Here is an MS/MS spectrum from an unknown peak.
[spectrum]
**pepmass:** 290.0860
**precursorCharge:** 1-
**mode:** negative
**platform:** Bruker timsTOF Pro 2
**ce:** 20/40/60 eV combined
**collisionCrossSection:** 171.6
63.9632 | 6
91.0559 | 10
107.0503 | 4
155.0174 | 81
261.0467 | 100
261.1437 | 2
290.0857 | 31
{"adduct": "[M-H]-", "neutral_mass": "291.0929", "precursor_ion": "C15H16NO3S-", "fragments": "261.0467 C13H11NO3S-; 155.0174 C7H7O2S-; 107.0503 C7H7O-; 91.0559 C7H7-; 63.9632 O2S-", "formula": "C15H17NO3S", "rdbe": "8", "groups": "aniline nitrogen; sulfonamide; benzene ring", "smiles": "CCOc1ccc(NS(=O)(=O)c2cccc(C)c2)cc1"}
